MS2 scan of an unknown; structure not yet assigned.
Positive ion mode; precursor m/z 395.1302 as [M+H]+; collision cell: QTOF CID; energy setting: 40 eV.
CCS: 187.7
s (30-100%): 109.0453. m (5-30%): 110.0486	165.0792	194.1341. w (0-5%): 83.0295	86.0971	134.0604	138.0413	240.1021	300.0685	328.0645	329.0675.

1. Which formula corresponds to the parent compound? C16H19FN6O3S
2. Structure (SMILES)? CC(C)CC(NS(=O)(=O)Cc1ccccc1F)c1nc(-c2nnc[nH]2)no1
